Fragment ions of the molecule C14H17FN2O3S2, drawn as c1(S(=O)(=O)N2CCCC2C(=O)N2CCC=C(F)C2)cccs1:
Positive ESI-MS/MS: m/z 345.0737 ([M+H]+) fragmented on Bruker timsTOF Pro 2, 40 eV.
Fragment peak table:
s [30-100%]: 146.958
m [5-30%]: 98.991	216.015 [C8H10NO2S2+]
w [0-5%]: 82.996
CCS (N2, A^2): 170.6
